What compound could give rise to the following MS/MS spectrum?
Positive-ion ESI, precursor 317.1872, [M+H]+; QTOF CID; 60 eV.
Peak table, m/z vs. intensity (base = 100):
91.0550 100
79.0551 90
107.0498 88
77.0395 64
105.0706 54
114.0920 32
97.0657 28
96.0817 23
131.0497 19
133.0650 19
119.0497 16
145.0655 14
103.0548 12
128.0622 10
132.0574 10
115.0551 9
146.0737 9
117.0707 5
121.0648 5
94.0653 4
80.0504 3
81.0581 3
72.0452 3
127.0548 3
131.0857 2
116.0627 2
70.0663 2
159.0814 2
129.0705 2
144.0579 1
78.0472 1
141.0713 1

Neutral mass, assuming [M+H]+: 317.1872 - 1.0073 = 316.1799 Da.
26 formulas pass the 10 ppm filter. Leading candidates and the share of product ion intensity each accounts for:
C18H24N2O3 +3.9 ppm, 100%
C13H22F2N6O -7.6 ppm, 92%
C11H21FN8O2 +8.8 ppm, 92%
In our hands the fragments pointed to C18H24N2O3: +3.9 ppm, RDBE 8.
Assigned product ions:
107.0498 C7H7O+, loss of C11H18N2O2
105.0706 C8H9+, loss of C10H16N2O3
91.0550 C7H7+, loss of C11H18N2O3; benzyl/tropylium
79.0551 C6H7+, loss of C12H18N2O3
77.0395 C6H5+, loss of C12H20N2O3; phenyl
Solution: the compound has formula C18H24N2O3 and SMILES c1(CNC(=O)NC2CC3CCC2O3)ccccc1OCC1CC1.
